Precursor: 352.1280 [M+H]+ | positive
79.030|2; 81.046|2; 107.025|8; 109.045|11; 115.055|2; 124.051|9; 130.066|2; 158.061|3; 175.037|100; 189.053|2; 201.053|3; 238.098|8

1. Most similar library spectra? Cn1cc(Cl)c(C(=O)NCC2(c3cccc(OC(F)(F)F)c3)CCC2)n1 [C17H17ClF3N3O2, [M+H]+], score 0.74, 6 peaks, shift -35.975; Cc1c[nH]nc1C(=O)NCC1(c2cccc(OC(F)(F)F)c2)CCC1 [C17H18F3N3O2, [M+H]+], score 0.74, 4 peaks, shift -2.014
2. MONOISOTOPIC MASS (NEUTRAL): 351.1195
3. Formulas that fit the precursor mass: C18H20F2NO2P (+2.1 ppm), C11H18F5N3O4 (-2.9 ppm), C17H16F3N3O2 (+3.6 ppm), C17H22NO5P (-8.1 ppm), C11H21F4N3O3S (-9.3 ppm); 77 CHNOPSFCl formulas within 10 ppm
4. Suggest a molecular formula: C17H16F3N3O2
5. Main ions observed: 175.037 C8H6F3O+; 107.025 C5H3N2O+
6. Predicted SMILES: O=C(NCC1(c2cccc(OC(F)(F)F)c2)CCC1)c1cccnn1
7. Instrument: Bruker timsTOF Pro 2
8. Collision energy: 40 eV
9. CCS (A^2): 175.2
